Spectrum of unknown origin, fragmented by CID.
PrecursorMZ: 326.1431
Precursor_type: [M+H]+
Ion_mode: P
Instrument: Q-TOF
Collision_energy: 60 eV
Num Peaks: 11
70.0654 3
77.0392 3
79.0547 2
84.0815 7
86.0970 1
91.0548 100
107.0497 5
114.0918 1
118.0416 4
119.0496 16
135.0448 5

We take [M+H]+, so the intact neutral weighs 326.1431 - 1.0073 = 325.1358 Da.
Tolerance 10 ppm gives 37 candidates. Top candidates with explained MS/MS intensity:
C14H17F2N5O2 +2.4 ppm, 100%
C16H23NO4S +3.2 ppm, 100%
C9H18ClF2N9 +5.1 ppm, 100%
C13H19N5O5 -8.6 ppm, 100%
Spectrum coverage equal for C16H23NO4S and C13H19N5O5. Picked C16H23NO4S, +3.2 ppm, RDBE 6.
Can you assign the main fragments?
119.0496 C8H7O+, loss of C8H17NO3S
118.0416 C8H6O+, loss of C8H18NO3S
107.0497 C7H7O+, loss of C9H17NO3S
91.0548 C7H7+, loss of C9H17NO4S; benzyl/tropylium
84.0815 C5H10N+, loss of C11H14O4S
What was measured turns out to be CCC1CN(S(=O)(=O)c2cccc3c2OCC3)CC(CC)O1, i.e. C16H23NO4S.
